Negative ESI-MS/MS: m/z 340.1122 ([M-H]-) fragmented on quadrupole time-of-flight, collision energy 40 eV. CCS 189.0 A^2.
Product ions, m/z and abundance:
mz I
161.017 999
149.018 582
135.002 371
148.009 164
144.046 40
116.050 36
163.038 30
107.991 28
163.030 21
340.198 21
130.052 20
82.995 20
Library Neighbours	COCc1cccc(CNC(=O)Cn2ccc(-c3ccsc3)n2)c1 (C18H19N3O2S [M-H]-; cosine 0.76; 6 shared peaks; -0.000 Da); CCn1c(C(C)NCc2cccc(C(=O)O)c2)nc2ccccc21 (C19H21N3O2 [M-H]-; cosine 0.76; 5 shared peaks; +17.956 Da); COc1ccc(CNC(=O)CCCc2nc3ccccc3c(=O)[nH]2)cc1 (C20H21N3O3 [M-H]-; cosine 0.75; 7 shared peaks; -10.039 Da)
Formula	C18H19N3O2S
Smiles	c1cccc(COC)c1CNC(=O)Cn1ccc(-c2ccsc2)n1
